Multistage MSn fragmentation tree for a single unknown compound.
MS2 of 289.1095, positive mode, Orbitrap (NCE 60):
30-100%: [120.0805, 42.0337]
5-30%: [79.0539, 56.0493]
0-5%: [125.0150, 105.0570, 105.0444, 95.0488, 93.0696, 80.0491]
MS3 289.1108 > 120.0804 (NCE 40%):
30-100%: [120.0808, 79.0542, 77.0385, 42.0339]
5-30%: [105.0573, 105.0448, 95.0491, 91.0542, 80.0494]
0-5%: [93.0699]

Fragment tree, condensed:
C16H18ClN2O+ -(C8H8ClNO)-> C8H10N+
Q: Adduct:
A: [M+H-H2O]+
Q: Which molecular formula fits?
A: C16H19ClN2O2
Q: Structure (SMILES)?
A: Cn1cccc1C(O)CCNC(=O)Cc1ccccc1Cl
